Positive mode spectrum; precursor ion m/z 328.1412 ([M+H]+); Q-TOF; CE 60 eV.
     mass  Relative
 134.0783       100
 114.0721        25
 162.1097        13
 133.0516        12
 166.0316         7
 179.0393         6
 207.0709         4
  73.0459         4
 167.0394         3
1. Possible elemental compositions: C14H19F2N5S (+3.1 ppm), C13H23F2NO4S (+7.1 ppm), C11H15F2N9O (-8.7 ppm); 42 CHNOPSFCl formulas within 10 ppm
2. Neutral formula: C14H19F2N5S
3. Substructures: tertiary amine, thioether, piperidine, pyrazole, pyrimidine
4. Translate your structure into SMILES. Cn1ncc2c(SCCCN3CCC(F)(F)CC3)ncnc21
5. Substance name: 4,4-difluoro-1-[3-({1-methyl-1H-pyrazolo[3,4-d]pyrimidin-4-yl}sulfanyl)propyl]piperidine
